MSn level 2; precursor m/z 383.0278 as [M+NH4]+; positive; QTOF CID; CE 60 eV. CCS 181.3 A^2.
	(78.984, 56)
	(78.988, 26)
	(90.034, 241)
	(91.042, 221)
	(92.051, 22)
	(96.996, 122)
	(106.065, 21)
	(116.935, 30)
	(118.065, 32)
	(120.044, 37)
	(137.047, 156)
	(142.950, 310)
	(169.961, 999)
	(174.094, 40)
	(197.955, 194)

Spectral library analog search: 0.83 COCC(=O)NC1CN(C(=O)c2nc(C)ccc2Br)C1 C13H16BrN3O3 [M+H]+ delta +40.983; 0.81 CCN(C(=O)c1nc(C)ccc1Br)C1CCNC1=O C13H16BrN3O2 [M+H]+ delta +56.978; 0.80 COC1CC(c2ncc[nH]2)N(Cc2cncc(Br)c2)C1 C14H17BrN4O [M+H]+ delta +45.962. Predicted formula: C12H16BrNO5S. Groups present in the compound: carboxylic acid, methoxy, aniline nitrogen, sulfonamide, benzene ring, aryl bromide. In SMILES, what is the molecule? CCC(CS(=O)(=O)Nc1cc(Br)cc(C(=O)O)c1)OC. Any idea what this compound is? 3-bromo-5-(2-methoxybutanesulfonamido)benzoic acid.
